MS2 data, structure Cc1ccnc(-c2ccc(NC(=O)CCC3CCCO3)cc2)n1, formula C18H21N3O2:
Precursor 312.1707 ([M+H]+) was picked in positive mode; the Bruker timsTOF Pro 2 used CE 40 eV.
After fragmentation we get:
abundant, above 30% of base peak:
186.103 [C11H12N3+]	184.087 [C11H10N3+]
less abundant, 5-30%:
212.082 [C12H10N3O+]	187.100 [C12H13NO+]	169.077 [C11H9N2+]	127.076 [C7H11O2+]	85.028 [C4H5O2+]	81.070 [C6H9+]	79.054 [C6H7+]
low abundance, below 5%:
238.098 [C14H12N3O+]	119.061	109.065 [C7H9O+]	81.033 [C5H5O+]
Collision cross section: 182.2
